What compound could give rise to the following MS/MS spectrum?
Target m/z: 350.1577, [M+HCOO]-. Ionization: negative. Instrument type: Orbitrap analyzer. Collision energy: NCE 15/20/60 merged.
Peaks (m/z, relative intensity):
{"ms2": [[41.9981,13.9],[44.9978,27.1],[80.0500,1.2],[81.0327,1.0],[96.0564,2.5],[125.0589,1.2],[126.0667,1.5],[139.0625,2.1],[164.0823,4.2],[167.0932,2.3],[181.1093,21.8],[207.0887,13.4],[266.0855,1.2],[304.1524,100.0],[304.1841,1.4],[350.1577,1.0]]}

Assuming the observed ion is [M+HCOO]-, M is 350.1577 - 44.9982 = 305.1595 Da.
Accurate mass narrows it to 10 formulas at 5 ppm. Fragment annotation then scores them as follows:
C13H27N3OS2 -0.2 ppm, 97%
C13H19N7O2 -1.7 ppm, 99%
C15H22F3NO2 -2.5 ppm, 78%
C12H23N3O6 +2.7 ppm, 77%
C8H22F3N7S -4.8 ppm, 74%
With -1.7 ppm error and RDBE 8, C13H19N7O2 fits the fragments better than the alternatives.
Fragment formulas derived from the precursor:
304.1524 C13H18N7O2-, loss of formic acid from the adduct (CH2O2)
207.0887 C9H11N4O2-, loss of C5H9N3O2
181.1093 C8H13N4O-, loss of C6H7N3O3
164.0823 C8H10N3O-, loss of C6H10N4O3
41.9981 CNO-, loss of C13H20N6O3; cyanate
Structure: COCc1nc2n(n1)CC(NC(=O)Nc1cnn(C)c1)CC2 (C13H19N7O2).
